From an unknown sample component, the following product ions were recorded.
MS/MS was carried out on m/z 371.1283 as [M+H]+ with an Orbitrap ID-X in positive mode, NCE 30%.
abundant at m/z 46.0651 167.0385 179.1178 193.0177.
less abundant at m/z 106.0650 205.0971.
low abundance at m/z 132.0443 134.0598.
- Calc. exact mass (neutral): 370.1212
- Looking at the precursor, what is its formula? C17H19N6O2S+
- Give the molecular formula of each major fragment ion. 205.0971 C11H13N2O2+; 193.0177 C7H5N4OS+; 179.1178 C10H15N2O+; 167.0385 C6H7N4S+; 46.0651 C2H8N+
- Annotation, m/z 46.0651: C2H8N+
- Neutral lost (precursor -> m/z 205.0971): C6H6N4S
- Based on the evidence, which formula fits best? C17H18N6O2S
- Determine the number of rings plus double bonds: 12
- What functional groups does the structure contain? amide, urea, benzene ring, pyrazole, thiazole
- Putative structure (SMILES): c1cccc(NC(=O)Nc2cn[nH]c2-c2nccs2)c1CC(=O)N(C)C
- Title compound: N,N-dimethyl-2-[2-({[3-(1,3-thiazol-2-yl)-1H-pyrazol-4-yl]carbamoyl}amino)phenyl]acetamide
